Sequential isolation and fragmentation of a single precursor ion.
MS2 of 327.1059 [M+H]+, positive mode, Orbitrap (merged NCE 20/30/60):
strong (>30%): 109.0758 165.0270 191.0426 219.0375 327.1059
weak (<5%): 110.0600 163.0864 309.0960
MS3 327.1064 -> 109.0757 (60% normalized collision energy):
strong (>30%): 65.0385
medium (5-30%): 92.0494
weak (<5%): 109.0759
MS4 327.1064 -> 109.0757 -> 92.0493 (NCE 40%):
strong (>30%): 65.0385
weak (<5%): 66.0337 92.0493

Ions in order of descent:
C14H14F3N4O2+ -(C8H5F3N2O2)-> C6H9N2+ -(H3N)-> C6H6N+
Formula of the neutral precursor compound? C14H13F3N4O2. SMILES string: Cc1ccc(NC(=O)C(C)n2nc(C(F)(F)F)ccc2=O)nc1.
